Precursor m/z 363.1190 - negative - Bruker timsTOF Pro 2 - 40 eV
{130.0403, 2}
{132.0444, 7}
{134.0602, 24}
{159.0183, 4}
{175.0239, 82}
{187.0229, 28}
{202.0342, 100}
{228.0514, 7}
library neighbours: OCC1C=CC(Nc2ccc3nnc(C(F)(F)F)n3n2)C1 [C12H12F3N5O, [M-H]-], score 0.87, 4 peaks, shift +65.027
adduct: [M-H]-
formula: C16H15F3N6O
precursor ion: C16H14F3N6O-
smiles: N1(c2ccccc2O)CCN(c2ccc3nnc(C(F)(F)F)n3n2)CC1
